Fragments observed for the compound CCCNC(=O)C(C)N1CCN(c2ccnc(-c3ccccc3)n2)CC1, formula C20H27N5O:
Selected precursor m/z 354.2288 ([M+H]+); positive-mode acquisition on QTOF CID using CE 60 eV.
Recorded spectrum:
5–30 %: 95.060, 104.050
> 30 %: 155.061, 156.068, 171.092, 184.087, 198.103, 224.118
CCS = 196.2
